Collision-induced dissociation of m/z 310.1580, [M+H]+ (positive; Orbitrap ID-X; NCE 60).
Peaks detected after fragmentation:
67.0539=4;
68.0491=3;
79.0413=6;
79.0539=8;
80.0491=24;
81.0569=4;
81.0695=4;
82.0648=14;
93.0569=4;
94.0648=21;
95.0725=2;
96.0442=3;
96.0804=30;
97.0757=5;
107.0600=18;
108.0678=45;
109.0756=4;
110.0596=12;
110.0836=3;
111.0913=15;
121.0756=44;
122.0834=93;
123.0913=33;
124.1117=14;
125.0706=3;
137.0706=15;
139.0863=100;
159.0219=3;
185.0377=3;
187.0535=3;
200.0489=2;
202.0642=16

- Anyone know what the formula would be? C15H23N3O2S
- Write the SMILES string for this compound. CN(C)c1ccc(S(=O)(=O)N2CCCC2C2CCC2)cn1
